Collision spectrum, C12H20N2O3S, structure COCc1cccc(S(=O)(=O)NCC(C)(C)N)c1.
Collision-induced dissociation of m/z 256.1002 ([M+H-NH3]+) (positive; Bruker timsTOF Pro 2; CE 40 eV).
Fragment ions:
high (above 30% of base peak): 89.0391 [C7H5+]. mid (5-30%): 139.0226 [C7H7OS+] 121.0656 [C8H9O+] 77.0405. low (below 5%): 79.0542 [C6H7+] 91.0557 [C7H7+] 139.0749.
